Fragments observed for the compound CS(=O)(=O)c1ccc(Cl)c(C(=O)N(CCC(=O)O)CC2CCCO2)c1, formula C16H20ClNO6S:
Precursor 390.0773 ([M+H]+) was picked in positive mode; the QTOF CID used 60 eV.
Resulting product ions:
>30%: 137.987	216.972 [C8H6ClO3S+]. 5-30%: 77.038 [C6H5+]	97.010	107.014 [C6H3O2+]	109.991	142.990	188.978 [C7H6ClO2S+].
CCS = 181.4
